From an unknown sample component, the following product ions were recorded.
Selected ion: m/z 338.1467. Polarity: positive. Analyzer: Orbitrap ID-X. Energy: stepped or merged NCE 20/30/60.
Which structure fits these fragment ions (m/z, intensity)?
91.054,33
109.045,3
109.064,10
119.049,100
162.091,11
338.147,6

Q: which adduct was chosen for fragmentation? [M+H]+
Formula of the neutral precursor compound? C17H18F3N3O
List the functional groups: amide; benzene ring; pyrazole; trifluoromethyl
Structure, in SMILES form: Cc1ccccc1C(=O)NCCn1nc(C(F)(F)F)cc1C1CC1
